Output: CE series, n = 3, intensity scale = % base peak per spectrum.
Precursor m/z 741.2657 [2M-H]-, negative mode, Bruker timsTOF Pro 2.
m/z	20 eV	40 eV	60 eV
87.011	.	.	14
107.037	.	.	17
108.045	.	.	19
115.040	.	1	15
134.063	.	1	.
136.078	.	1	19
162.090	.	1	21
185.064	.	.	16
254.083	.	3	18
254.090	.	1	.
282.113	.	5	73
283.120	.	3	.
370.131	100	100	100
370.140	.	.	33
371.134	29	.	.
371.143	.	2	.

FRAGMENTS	370.131 C20H20NO6-, 254.083 C15H12NO3-, 185.064 C12H9O2-, 136.078 C8H10NO-, 115.040 C5H7O3-, 107.037 C6H5NO-, 87.011 C3H3O3-
FORMULA	C20H21NO6
SMILES	CCOc1ccccc1Oc1ccccc1C(=O)N1CCOC(C(=O)O)C1
